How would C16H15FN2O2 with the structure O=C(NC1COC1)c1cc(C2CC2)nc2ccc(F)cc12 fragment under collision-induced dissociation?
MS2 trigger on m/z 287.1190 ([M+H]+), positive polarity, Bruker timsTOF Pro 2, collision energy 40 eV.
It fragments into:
229.114 999 C14H14FN2+
212.087 63
202.103 835
201.095 314
187.080 921 C12H10FN+
186.072 179 C12H9FN+
174.072 61 C11H9FN+
161.064 102 C10H8FN+
Collision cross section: 171.0
